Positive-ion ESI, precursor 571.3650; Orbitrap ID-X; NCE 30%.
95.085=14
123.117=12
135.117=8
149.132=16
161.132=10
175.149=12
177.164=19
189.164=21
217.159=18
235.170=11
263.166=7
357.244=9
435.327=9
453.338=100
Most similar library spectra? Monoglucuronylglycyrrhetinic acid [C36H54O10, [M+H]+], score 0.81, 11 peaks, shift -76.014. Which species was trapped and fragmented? [M+H]+. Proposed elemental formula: C34H50O7. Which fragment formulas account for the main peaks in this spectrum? 453.338 C30H45O3+; 189.164 C14H21+; 177.164 C13H21+. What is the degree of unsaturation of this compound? 10. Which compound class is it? Triterpenoids. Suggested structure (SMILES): CC1(C(=O)O)CCC2(C)CCC3(C)C(=CC(=O)C4C5(C)CCC(OC(=O)CCC(=O)O)C(C)(C)C5CCC43C)C2C1. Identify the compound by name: carbenoxolone.
